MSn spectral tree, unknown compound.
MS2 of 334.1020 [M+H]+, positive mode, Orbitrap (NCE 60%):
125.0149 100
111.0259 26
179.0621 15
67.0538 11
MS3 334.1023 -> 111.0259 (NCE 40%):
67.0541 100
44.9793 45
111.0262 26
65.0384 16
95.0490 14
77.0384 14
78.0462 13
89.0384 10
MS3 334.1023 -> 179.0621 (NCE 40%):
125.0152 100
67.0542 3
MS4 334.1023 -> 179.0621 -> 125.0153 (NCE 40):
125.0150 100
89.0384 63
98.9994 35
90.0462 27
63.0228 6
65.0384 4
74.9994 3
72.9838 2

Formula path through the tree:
C18H21ClNOS+ -(C12H14ClNO)-> C6H7S+
C18H21ClNOS+ -(C7H9NOS)-> C11H12Cl+ -(C4H6)-> C7H6Cl+
Based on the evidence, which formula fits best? C18H20ClNOS. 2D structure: O=C(NCCc1ccsc1)C1(c2ccc(Cl)cc2)CCCC1.
